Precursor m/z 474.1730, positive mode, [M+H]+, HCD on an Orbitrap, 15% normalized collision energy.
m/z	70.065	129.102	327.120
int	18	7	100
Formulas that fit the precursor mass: C20H23N7O7 (-0.4 ppm), C14H28ClF4N5O6 (-1.5 ppm), C15H32ClN7O4S2 (+2.4 ppm), C20H26ClF2N5O4 (+3.3 ppm), C12H30ClF2N7O6S (+4.7 ppm); 132 CHNOPSFCl formulas within 5 ppm
Provide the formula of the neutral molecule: C20H23N7O7
What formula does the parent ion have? C20H24N7O7+
Enter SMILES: Nc1nc(=O)c2c([nH]1)NCC(CNc1ccc(C(=O)NC(CCC(=O)O)C(=O)O)cc1)N2C=O
Known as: Calcium levofolinate
Genus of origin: Homo
